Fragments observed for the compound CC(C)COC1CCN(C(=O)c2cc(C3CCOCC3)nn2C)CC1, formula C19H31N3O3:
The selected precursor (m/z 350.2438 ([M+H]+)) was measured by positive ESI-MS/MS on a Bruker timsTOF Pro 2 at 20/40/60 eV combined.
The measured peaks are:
- mass=83.0494, height=0.04
- mass=135.0560, height=0.05
- mass=163.0871, height=0.05
- mass=175.0875, height=0.05
- mass=193.0985, height=0.68
- mass=276.1712, height=0.17
- mass=320.2339, height=0.04
- mass=350.2447, height=1.00
